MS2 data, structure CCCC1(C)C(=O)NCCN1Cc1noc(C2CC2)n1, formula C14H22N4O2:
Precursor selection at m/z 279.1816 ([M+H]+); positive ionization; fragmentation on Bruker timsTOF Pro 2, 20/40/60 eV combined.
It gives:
- MODERATE [5-30%]: 98.097 [C6H12N+],279.181 [C14H23N4O2+],208.145 [C11H18N3O+],97.065 [C6H9O+],112.112 [C7H14N+],99.093 [C5H11N2+],84.081 [C5H10N+]
- INTENSE [>30%]: 169.134 [C9H17N2O+],251.187 [C13H23N4O+],141.139 [C8H17N2+],140.108 [C8H14NO+],127.087 [C6H11N2O+]
Ion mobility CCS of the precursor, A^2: 166.4
